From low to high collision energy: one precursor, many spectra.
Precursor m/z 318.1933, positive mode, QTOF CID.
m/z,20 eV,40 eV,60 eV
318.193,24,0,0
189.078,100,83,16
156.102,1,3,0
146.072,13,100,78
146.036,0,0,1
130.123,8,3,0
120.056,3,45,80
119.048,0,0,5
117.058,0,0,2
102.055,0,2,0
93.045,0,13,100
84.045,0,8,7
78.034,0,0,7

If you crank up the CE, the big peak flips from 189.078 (C9H9N4O+) to 93.045 (C5H5N2+).
Question: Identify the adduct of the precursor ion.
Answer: [M+H]+
Question: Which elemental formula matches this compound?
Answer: C16H23N5O2
Question: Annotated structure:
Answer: CCC1COC(C)CN1C(=O)NC(C)c1nnc2ccccn12
